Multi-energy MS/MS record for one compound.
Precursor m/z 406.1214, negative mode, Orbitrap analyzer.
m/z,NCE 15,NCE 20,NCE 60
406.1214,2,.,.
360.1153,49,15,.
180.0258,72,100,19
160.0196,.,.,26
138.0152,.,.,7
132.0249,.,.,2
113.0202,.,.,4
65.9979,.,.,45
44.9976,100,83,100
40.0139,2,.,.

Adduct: [M+HCOO]-
Formula: C18H17F2N3O3
Smiles: Cc1noc(C)c1CCC(=O)NCc1cc(-c2ccc(F)cc2F)on1
